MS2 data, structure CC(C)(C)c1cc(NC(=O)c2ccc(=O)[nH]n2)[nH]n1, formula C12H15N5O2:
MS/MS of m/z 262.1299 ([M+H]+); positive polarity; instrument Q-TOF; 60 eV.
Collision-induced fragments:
  80.0499,17
  84.0558,30 = C3H6N3+
  95.0244,45 = C4H3N2O+
  108.0691,17 = C6H8N2+
  110.0352,33 = C4H4N3O+
  118.0403,17
  123.0428,13
  124.0873,25 = C6H10N3+
  136.0508,26
  150.0668,40 = C7H8N3O+
  159.0794,21
  172.0873,33
  174.0671,100
  174.1031,32
  200.0830,47
  228.0889,19 = C11H10N5O+
